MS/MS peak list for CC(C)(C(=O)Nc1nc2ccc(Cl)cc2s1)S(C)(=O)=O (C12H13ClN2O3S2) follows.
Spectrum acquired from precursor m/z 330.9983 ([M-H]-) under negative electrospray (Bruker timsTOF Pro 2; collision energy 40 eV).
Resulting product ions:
```
mz 251.006 abund 100 C11H8ClN2OS-
mz 181.971 abund 69 C7H3ClN2S-
mz 216.037 abund 12 C11H8N2OS-
mz 78.986 abund 7 CH3O2S-
```
